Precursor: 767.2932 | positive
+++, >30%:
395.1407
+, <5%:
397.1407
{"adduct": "[2M+Na]+", "formula": "C20H24N2O3S", "rdbe": "10", "instrument": "Bruker timsTOF Pro 2", "collision_energy": "40 eV", "ccs": "264.5"}
